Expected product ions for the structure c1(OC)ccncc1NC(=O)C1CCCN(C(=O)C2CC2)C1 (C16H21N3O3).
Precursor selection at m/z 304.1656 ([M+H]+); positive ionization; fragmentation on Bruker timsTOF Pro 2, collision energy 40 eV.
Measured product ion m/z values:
(69.034;10) (84.081;100) (110.048;7) (110.060;6) (112.076;70) (125.072;74) (137.072;4) (151.051;3) (152.108;20) (204.113;6) (218.129;10) (236.138;5)
